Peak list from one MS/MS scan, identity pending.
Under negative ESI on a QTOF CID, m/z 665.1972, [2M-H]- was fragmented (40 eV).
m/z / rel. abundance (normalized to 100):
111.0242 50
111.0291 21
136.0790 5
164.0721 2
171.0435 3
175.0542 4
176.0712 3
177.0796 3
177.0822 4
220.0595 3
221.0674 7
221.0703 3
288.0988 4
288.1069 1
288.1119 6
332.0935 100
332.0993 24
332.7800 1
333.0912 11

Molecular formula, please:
C17H16FNO5
Which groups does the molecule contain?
carboxylic acid; amide; benzene ring; pyrrolidine; furan; aryl fluoride
Molecular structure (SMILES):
c1(F)ccc(OCc2ccc(C(=O)N3CCCC3C(=O)O)o2)cc1
